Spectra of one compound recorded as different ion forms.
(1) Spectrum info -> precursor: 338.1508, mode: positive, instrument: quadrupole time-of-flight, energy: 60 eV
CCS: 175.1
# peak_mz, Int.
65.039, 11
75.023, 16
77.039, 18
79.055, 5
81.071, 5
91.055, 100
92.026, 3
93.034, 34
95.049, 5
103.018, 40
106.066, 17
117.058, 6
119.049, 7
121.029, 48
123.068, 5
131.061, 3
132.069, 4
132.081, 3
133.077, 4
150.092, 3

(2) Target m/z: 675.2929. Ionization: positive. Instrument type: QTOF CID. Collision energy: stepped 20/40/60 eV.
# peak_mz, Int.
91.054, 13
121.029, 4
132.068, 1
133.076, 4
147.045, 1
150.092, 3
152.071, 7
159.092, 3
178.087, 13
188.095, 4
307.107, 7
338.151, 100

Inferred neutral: 337.1435 from 338.1508 as [M+H]+; 337.1428 from 675.2929 as [2M+H]+
Formula: C19H19N3O3
Fragments: from the [M+H]+ precursor, 121.029 C7H5O2+, 103.018 C7H3O+, 93.034 C6H5O+, 91.055 C7H7+, 77.039 C6H5+
Smiles: C(=O)(NC)c1ccc(OC(C)c2nc(Cc3ccccc3)no2)cc1
